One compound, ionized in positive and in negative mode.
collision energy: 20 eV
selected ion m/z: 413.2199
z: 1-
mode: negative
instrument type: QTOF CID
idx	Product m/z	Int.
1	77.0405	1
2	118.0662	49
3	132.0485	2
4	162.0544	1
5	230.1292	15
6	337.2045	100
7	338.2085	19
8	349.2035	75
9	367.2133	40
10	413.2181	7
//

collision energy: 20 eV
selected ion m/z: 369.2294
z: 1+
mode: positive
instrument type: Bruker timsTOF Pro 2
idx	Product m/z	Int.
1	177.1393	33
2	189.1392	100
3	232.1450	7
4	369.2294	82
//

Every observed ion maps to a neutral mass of 368.2217 from 413.2199 as [M+HCOO]-; 368.2221 from 369.2294 as [M+H]+.
formula: C21H28N4O2
fragments: from the [M+H]+ precursor, 232.1450 C13H18N3O+; 189.1392 C12H17N2+; 177.1393 C11H17N2+
smiles: CC1CCN(c2ccc(CNC(=O)NC(CO)c3ccccc3)cn2)CC1
name: 1-(2-hydroxy-1-phenylethyl)-3-{[6-(4-methylpiperidin-1-yl)pyridin-3-yl]methyl}urea
